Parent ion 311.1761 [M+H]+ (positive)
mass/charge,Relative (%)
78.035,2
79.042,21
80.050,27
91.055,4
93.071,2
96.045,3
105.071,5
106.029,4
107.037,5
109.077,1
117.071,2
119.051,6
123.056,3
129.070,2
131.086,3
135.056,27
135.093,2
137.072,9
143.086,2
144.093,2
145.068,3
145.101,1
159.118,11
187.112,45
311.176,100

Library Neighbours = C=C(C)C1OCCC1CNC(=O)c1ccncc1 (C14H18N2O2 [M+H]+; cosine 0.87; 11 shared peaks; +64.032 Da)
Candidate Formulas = C19H22N2O2 (+2.2 ppm), C9H20F2N8O2 (+3.5 ppm), C12H27FN4S2 (+8.7 ppm), C14H20F2N6 (-9.4 ppm); 25 CHNOPSFCl formulas within 10 ppm
Formula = C19H22N2O2
Fragments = 187.112 C13H15O+; 159.118 C12H15+; 137.072 C7H9N2O+; 135.056 C7H7N2O+; 119.051 C8H7O+; 107.037 C6H5NO+; 80.050 C5H6N+; 79.042 C5H5N+
Diagnostic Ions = 91.055 = benzyl/tropylium
Smiles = Cc1ccc(C2OCCCC2CNC(=O)c2ccncc2)cc1
Name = N-{[2-(4-methylphenyl)oxan-3-yl]methyl}pyridine-4-carboxamide
Instrument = Bruker timsTOF Pro 2
Collision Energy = stepped 20/40/60 eV
Ccs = 178.1
